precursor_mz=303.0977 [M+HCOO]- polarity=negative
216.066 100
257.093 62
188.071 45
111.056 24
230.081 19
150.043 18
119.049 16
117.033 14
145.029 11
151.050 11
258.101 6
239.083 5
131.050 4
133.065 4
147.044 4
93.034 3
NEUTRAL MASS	258.1004
CANDIDATE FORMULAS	C7H11FN8O2 (+2.3 ppm), C12H16F2N2S (-2.8 ppm), C14H14N2O3 (-3.7 ppm), C7H14N8OS (-6.3 ppm), C10H10N8O (+6.7 ppm); 22 CHNOPSFCl formulas within 10 ppm
FORMULA	C14H14N2O3
PRECURSOR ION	C15H15N2O5-
SMILES	C(=O)(C1Cc2ccccc2O1)N1CC(O)(CC#N)C1
INSTRUMENT	Bruker timsTOF Pro 2
COLLISION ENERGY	stepped 20/40/60 eV
CCS	171.3
